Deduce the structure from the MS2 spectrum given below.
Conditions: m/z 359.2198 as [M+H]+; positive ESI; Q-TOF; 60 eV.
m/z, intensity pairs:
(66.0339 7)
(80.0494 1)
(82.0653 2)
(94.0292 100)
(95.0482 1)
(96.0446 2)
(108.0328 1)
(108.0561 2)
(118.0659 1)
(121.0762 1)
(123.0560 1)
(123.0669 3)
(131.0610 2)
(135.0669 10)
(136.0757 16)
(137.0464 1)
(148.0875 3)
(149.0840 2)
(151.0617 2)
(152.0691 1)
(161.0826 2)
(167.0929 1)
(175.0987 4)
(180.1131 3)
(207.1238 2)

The [M+H]+ assignment implies a neutral mass of 359.2198 - 1.0073 = 358.2125 Da.
Elemental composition C18H26N6O2 (+2.2 ppm, RDBE 9), picked from 40 formulas within 10 ppm.
Fragment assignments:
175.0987 C9H11N4+, loss of C9H16N2O2
136.0757 C8H10NO+, loss of C10H17N5O
135.0669 C6H7N4+, loss of C12H20N2O2
94.0292 C5H4NO+, loss of C13H23N5O
66.0339 C4H4N+, loss of C14H23N5O2
Give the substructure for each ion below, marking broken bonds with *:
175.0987 *CC1CC(*)CN1c1cc(N)ncn1
136.0757 *C(=O)c1cccn1C(C)C
94.0292 *C(=O)c1cccn1*
66.0339 *c1cccn1*
What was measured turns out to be COC1CC(CNC(=O)c2cccn2C(C)C)N(c2cc(N)ncn2)C1, i.e. C18H26N6O2.
